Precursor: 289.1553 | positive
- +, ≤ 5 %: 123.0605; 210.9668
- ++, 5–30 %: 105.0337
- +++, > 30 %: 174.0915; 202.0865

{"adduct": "[M+H]+", "candidate_formulas": "C11H23F3N2OS (-1.0 ppm), C8H22ClFN6O2 (+1.2 ppm), C16H20N2O3 (+2.2 ppm), C14H22F2N2S (+2.9 ppm), C14H25O4P (-3.5 ppm); 11 CHNOPSFCl formulas within 5 ppm", "formula": "C16H20N2O3", "precursor_ion": "C16H21N2O3+", "smiles": "O=C(C1CCCN1C(=O)c1ccccc1)N1CCOCC1", "instrument": "Orbitrap ID-X", "collision_energy": "NCE 15"}
